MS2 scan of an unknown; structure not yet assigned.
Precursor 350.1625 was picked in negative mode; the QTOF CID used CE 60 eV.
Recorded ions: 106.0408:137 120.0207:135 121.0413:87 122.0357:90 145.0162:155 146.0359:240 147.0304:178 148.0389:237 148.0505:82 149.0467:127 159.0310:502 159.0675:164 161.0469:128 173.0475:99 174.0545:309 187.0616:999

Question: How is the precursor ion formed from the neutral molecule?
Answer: [M-H]-
Question: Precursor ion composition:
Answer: C19H20N5O2-
Question: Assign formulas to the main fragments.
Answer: 187.0616 C9H7N4O-; 159.0675 C8H7N4-; 159.0310 C7H3N4O-; 147.0304 C6H3N4O-; 146.0359 C7H4N3O-
Question: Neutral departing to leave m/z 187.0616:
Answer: C10H13NO
Question: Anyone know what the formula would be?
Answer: C19H21N5O2
Question: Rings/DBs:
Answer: 12
Question: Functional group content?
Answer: lactam; aniline nitrogen; benzene ring; pyrimidine
Question: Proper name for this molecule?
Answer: 3-({3-methyl-[1,2]oxazolo[5,4-d]pyrimidin-4-yl}amino)-1-(2,4,6-trimethylphenyl)pyrrolidin-2-one
Question: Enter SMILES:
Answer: Cc1cc(C)c(N2CCC(Nc3ncnc4onc(C)c34)C2=O)c(C)c1
